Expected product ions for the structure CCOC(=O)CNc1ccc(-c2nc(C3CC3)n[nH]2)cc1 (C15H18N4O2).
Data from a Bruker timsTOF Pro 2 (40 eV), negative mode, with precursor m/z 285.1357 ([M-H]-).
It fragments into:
117.046 51
129.046 20
169.078 3
184.088 3
197.084 4
198.091 100
211.099 15
Ion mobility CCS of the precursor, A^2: 180.0
